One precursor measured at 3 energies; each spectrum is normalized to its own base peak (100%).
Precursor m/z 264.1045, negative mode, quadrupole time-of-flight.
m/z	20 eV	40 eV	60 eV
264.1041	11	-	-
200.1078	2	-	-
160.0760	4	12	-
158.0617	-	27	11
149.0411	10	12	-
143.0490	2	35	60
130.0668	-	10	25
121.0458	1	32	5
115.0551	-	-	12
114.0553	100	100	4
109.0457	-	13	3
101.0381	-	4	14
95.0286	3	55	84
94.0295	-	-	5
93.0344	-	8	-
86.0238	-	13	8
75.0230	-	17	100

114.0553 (C5H8NO2-) is most intense at low collision energy but is overtaken by 75.0230 (C6H3-) at high collision energy.
What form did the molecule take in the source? [M-H]-. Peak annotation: 160.0760 C10H10NO-; 149.0411 C9H6FO-; 121.0458 C8H6F-; 115.0551 C9H7-; 114.0553 C5H8NO2-; 109.0457 C7H6F-; 101.0381 C8H5-; 95.0286 C6H4F-. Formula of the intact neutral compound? C14H16FNO3. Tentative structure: O=C(O)CN(C(=O)CCc1ccccc1F)C1CC1.
